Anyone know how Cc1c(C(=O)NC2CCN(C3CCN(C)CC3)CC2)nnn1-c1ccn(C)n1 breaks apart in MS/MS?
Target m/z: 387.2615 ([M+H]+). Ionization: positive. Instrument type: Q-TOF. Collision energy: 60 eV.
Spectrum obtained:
strong (>30%): 98.0975 [C6H12N+]
medium (5-30%): 96.0816 [C6H10N+] 70.0666 [C4H8N+]
weak (<5%): 134.0727 83.0743 [C5H9N+] 82.0664 [C5H8N+]
CCS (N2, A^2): 202.3
